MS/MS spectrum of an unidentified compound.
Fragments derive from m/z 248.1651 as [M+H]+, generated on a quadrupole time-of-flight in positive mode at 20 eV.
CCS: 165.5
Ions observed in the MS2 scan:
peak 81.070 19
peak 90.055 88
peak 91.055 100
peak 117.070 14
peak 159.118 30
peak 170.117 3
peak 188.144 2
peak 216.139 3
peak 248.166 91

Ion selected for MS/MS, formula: C15H22NO2+. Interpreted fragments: 159.118 C12H15+, 91.055 C7H7+, 90.055 C3H8NO2+. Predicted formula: C15H21NO2. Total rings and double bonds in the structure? 6. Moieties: amide; methoxy; benzene ring. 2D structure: C1(c2ccccc2)CCC(NC(=O)COC)CC1.
